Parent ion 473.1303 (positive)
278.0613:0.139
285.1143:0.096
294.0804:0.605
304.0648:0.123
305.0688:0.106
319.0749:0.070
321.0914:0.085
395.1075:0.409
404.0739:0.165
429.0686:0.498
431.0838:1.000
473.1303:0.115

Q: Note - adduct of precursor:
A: [M+H]+
Q: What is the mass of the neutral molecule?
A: 472.1222
Q: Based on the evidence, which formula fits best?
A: C27H22Cl2N4
Q: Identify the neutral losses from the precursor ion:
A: C3H6 (propene) to 431.0838
Q: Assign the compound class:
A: Diazanaphthalenes / Benzodiazines
Q: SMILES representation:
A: CC(C)N=c1cc2n(-c3ccc(Cl)cc3)c3ccccc3nc-2cc1Nc1ccc(Cl)cc1
Q: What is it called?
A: clofazimine
Q: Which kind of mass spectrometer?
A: Orbitrap ID-X
Q: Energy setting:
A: NCE 60
